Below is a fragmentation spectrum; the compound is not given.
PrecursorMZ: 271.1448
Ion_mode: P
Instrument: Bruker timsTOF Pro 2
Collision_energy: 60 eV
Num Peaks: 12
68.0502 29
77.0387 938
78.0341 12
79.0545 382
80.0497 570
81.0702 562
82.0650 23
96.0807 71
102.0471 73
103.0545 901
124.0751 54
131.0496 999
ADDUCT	[M+H]+
FORMULA	C16H18N2O2
SMILES	O=C(NCc1coc2ccccc12)N1CC2CCC1C2
NAME	N-[(1-benzofuran-3-yl)methyl]-2-azabicyclo[2.2.1]heptane-2-carboxamide
